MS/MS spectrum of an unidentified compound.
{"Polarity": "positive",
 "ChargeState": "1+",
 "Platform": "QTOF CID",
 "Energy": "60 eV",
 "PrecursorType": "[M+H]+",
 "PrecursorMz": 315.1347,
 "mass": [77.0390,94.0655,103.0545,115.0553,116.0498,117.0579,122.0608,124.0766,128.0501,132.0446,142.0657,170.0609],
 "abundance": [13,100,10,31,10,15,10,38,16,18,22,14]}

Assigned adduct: [M+H]+. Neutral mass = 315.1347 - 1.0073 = 314.1274 Da.
Formula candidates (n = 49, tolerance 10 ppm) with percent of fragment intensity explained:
C10H18N8O2S +0.3 ppm, 95%
C17H18N2O4 +2.4 ppm, 100%
C15H15FN6O -5.5 ppm, 100%
C10H15FN8O3 +7.4 ppm, 100%
Tie-break: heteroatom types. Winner C17H18N2O4 (+2.4 ppm, RDBE 10); runner-up C15H15FN6O needs more element kinds.
Fragment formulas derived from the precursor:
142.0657 C10H8N+, loss of C7H11NO4
132.0446 C8H6NO+, loss of C9H13NO3
124.0766 C7H10NO+, loss of C10H9NO3
115.0553 C9H7+, loss of C8H12N2O4
94.0655 C6H8N+, loss of C11H11NO4
The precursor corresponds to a C17H18N2O4 species with structure c1(C2CC2)nc(C)c(C(=O)Nc2cccc(CCC(=O)O)c2)o1.
